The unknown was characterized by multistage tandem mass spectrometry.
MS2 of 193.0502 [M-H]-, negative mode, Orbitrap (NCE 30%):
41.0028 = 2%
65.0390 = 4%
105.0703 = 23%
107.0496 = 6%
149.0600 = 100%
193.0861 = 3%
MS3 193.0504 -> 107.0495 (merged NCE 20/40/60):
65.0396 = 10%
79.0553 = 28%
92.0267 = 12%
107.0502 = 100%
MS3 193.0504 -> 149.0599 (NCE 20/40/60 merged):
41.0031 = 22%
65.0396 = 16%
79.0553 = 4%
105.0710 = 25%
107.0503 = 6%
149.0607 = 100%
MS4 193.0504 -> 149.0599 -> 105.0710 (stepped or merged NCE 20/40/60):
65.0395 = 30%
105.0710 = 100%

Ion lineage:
C10H9O4- -(C3H2O3)-> C7H7O-
C10H9O4- -(CO2)-> C9H9O2- -(CO2)-> C8H9-
formula: C10H10O4
smiles: O=C(O)CC1COc2cc(O)ccc21
